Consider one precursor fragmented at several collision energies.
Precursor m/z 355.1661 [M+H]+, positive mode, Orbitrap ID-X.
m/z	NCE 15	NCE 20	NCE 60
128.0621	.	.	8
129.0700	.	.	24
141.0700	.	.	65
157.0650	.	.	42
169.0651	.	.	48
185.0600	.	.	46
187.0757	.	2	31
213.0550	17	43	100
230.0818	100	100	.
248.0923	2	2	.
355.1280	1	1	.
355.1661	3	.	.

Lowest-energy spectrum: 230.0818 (C13H12NO3+) on top. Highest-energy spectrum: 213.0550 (C13H9O3+) on top.
Fragments	230.0818 C13H12NO3+, 213.0550 C13H9O3+, 187.0757 C12H11O2+, 185.0600 C12H9O2+, 169.0651 C12H9O+, 157.0650 C11H9O+, 141.0700 C11H9+
Formula	C20H22N2O4
Smiles	NC(=O)c1cccc(-c2cc(OC(=O)NC3CCCCC3)ccc2O)c1
